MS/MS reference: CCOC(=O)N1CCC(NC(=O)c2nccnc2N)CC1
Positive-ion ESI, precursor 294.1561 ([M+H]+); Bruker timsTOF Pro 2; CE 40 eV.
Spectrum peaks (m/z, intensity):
m/z	Abund	Annotation
139.0619	5	C5H7N4O+
128.0711	33	C6H10NO2+
122.0351	27	C5H4N3O+
121.0514	15	C5H5N4+
112.1122	11	C7H14N+
94.0401	44	C4H4N3+
84.0809	100	C5H10N+
82.0650	5	C5H8N+
74.0234	2	C2H4NO2+
67.0546	5	C5H7+
67.0289	2
